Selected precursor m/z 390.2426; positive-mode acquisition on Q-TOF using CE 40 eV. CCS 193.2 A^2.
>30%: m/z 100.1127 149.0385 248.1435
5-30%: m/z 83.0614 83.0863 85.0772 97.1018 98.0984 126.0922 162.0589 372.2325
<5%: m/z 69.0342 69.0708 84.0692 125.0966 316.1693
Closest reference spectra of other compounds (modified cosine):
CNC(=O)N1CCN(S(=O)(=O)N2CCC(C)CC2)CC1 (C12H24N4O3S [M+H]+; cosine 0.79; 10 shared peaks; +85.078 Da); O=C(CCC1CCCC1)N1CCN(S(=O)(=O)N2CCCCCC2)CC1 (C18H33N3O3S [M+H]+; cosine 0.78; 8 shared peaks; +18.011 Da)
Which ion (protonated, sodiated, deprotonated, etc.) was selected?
[M+H]+
Uncharged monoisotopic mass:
389.2348
Anyone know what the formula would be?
C18H35N3O4S
Identify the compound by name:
1-[4-(azepane-1-sulfonyl)piperazin-1-yl]-3-hydroxy-5,5-dimethylhexan-1-one
Annotation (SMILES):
C1CCCCCN1S(=O)(=O)N1CCN(C(=O)CC(O)CC(C)(C)C)CC1
